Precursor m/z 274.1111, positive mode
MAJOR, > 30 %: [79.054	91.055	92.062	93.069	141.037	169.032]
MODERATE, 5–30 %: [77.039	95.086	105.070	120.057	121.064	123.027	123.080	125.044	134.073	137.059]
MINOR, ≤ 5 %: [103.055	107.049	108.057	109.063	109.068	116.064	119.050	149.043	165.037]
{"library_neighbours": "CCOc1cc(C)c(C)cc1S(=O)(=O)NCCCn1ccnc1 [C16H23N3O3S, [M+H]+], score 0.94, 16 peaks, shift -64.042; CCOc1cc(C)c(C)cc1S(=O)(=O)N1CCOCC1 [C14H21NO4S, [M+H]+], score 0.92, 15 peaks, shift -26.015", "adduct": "[M+H]+", "formula": "C12H19NO4S", "fragments": "141.037 C7H9OS+, 92.062 C7H8+, 91.055 C7H7+", "name": "2-ethoxy-N-(2-hydroxyethyl)-4,5-dimethylbenzene-1-sulfonamide", "smiles": "CCOc1cc(C)c(C)cc1S(=O)(=O)NCCO", "instrument": "Bruker timsTOF Pro 2", "collision_energy": "40 eV", "ccs": "160.0"}
